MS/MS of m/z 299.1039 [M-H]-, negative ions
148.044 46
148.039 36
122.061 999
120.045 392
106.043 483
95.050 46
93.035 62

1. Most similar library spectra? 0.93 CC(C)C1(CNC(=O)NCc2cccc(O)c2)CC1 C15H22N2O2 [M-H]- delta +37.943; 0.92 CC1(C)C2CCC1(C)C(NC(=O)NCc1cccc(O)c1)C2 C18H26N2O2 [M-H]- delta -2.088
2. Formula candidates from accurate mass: C16H16N2O4 (+0.6 ppm), C14H21O5P (-4.9 ppm), C15H19F2O2P (+7.0 ppm), C11H22F2N2OS2 (-9.9 ppm), C16H17ClN4 (-10.0 ppm); 43 CHNOPSFCl formulas within 10 ppm
3. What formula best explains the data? C16H16N2O4
4. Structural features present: phenol; urea; benzene ring
5. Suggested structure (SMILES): O=C(NCc1cccc(O)c1)NCc1ccc2c(c1)OCO2
6. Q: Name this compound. 3-[(1,3-dioxaindan-5-yl)methyl]-1-[(3-hydroxyphenyl)methyl]urea
7. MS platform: Bruker timsTOF Pro 2
8. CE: 40 eV
9. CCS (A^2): 164.6
